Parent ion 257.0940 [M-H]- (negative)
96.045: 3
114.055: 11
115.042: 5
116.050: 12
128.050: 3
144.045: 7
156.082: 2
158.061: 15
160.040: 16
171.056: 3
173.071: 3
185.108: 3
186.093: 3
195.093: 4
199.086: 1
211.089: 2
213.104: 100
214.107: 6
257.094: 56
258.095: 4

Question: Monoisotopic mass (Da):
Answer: 258.1004
Question: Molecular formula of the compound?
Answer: C14H14N2O3
Question: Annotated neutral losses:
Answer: CO2 (carbon dioxide) to 213.104
Question: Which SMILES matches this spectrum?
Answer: O=C(O)CN(C(=O)c1cccc2[nH]ccc12)C1CC1
Question: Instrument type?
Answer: Bruker timsTOF Pro 2
Question: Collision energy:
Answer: 20 eV
Question: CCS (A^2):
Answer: 154.1
